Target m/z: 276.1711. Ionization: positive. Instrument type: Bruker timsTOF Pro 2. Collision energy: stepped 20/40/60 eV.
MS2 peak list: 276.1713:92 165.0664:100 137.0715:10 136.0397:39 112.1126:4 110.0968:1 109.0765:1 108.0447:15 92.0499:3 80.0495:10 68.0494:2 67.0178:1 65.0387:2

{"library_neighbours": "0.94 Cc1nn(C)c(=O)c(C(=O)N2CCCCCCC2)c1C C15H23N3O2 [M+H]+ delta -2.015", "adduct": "[M+H]+", "candidate_formulas": "C15H21N3O2 (+1.6 ppm), C10H22ClN7 (+4.7 ppm), C14H26ClNO2 (-5.0 ppm), C8H18FN9O (+7.2 ppm); 8 CHNOPSFCl formulas within 10 ppm", "formula": "C15H21N3O2", "fragments": "165.0664 C8H9N2O2+, 137.0715 C7H9N2O+, 136.0397 C7H6NO2+, 112.1126 C7H14N+, 108.0447 C6H6NO+, 80.0495 C5H6N+", "name": "2,5,6-trimethyl-4-{octahydrocyclopenta[c]pyrrole-2-carbonyl}-2,3-dihydropyridazin-3-one", "smiles": "Cc1nn(C)c(=O)c(C(=O)N2CC3CCCC3C2)c1C"}
